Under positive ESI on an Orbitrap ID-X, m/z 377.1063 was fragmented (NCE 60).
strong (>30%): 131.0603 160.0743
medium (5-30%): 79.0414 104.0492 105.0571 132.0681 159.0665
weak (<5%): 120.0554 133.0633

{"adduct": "[M+H]+", "formula": "C20H16N4O2S", "smiles": "O=S(=O)(Nc1cc(-c2cccnc2)[nH]n1)c1cccc(-c2ccccc2)c1"}
